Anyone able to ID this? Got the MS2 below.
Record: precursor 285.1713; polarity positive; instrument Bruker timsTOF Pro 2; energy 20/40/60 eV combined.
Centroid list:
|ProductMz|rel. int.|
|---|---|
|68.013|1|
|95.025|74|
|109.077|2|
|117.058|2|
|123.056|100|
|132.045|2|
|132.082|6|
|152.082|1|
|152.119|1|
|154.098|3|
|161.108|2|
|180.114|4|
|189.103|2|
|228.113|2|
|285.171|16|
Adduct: [M+H]+
Fragments: 132.082 C9H10N+, 123.056 C6H7N2O+, 95.025 C4H3N2O+
Formula: C16H20N4O
Smiles: CCn1cc(C(=O)N2CCN(C)Cc3ccccc32)cn1
Name: 1-(1-ethyl-1H-pyrazole-4-carbonyl)-4-methyl-2,3,4,5-tetrahydro-1H-1,4-benzodiazepine
